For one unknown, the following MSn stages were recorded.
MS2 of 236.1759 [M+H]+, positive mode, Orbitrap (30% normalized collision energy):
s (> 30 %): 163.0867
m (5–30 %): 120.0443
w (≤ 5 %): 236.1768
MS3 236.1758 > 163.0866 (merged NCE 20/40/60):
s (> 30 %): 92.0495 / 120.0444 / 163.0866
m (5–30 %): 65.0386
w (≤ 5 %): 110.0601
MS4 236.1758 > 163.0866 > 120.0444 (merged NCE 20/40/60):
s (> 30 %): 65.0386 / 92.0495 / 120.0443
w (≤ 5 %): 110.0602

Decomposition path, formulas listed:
C13H22N3O+ -(C4H11N)-> C9H11N2O+ -(C2H5N)-> C7H6NO+
Formula	C13H21N3O
Class	Benzene and substituted derivatives / Benzoic acids and derivatives
Name	Procainamide
Smiles	CCN(CC)CCNC(=O)c1ccc(N)cc1
